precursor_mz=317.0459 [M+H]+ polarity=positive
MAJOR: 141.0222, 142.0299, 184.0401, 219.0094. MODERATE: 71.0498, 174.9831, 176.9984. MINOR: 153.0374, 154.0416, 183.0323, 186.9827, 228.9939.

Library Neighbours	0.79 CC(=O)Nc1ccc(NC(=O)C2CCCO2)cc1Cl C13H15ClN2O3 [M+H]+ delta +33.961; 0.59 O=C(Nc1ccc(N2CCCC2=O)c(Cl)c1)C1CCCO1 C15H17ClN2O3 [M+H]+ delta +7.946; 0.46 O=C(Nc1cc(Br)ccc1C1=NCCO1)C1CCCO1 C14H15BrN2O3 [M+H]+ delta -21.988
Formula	C13H14Cl2N2O3
Precursor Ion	C13H15Cl2N2O3+
Fragments	219.0094 C8H9Cl2N2O+, 184.0401 C11H6NO2+, 141.0222 C6H6ClN2+
Smiles	CC(=O)Nc1cc(Cl)c(NC(=O)C2CCCO2)c(Cl)c1
Instrument	Bruker timsTOF Pro 2
Collision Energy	40 eV
Ccs	168.1
